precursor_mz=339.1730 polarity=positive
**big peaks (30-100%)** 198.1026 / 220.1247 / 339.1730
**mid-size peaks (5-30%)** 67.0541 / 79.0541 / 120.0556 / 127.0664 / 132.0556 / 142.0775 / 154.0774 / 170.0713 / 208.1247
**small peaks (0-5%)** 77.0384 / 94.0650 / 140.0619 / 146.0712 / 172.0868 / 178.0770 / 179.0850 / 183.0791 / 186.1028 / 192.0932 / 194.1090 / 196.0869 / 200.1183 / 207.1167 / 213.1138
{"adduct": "[M+H]+", "formula": "C18H19FN6", "fragments": "220.1247 C12H15FN3+; 198.1026 C12H12N3+; 170.0713 C10H8N3+; 154.0774 C7H9FN3+; 142.0775 C6H9FN3+; 132.0556 C7H6N3+; 79.0541 C6H7+; 67.0541 C5H7+", "smiles": "CCc1ncnc(N2CCC3CN(c4ccc(C#N)cn4)CC32)c1F", "instrument": "Orbitrap ID-X", "collision_energy": "NCE 45%"}
